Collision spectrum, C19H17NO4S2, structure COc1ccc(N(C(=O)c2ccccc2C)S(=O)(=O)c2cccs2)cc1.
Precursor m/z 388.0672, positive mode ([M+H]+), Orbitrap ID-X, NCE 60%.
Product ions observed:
strong (>30%): 119.0487 [C8H7O+]
medium (5-30%): 91.0538 [C7H7+] 95.0487 [C6H7O+] 109.0644 [C7H9O+]
weak (<5%): 181.0644
